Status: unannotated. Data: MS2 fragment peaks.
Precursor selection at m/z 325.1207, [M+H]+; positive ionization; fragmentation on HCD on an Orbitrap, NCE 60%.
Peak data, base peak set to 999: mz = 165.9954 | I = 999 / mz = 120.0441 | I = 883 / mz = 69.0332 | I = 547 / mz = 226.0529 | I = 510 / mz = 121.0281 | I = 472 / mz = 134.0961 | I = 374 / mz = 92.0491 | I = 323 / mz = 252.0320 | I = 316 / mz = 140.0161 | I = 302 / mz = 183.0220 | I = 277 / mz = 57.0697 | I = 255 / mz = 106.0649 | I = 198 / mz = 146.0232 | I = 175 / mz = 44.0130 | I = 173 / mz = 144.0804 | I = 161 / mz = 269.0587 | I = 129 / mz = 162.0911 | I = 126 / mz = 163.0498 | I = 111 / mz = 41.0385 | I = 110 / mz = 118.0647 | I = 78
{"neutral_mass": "324.1144", "precursor_ion": "C15H21N2O4S+", "fragments": "165.9954 C7H4NO2S+; 120.0441 C7H6NO+; 69.0332 C4H5O+", "diagnostic_ions": "57.0697 = butyl cation", "formula": "C15H20N2O4S", "rdbe": "7", "groups": "amide, lactam, sulfonamide, benzene ring", "smiles": "CC1CS(=O)(=O)N(c2ccc(C(=O)NC(C)(C)C)cc2)C1=O"}
